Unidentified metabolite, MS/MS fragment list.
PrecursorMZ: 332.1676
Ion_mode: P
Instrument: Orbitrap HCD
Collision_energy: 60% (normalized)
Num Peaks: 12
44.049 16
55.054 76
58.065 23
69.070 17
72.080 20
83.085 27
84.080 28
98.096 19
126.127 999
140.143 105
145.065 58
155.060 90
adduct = [M+H]+
formula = C19H25NO2S
smiles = CC1CCCN(C(C)CS(=O)(=O)c2ccc3ccccc3c2)C1
